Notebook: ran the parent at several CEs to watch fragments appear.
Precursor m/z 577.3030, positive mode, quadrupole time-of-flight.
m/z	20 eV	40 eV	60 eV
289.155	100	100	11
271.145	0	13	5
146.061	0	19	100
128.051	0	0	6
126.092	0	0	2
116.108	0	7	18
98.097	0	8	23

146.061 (C9H8NO+) becomes the base peak at high energy, while 289.155 (C16H21N2O3+) holds that role at low energy.
How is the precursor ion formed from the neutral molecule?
[2M+H]+
Which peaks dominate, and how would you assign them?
289.155 C16H21N2O3+, 271.145 C16H19N2O2+, 146.061 C9H8NO+, 116.108 C6H14NO+, 98.097 C6H12N+
Formula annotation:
C16H20N2O3
What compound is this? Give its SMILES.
CC1CN(C(=O)C2CC(=O)Nc3ccccc32)CCC1O
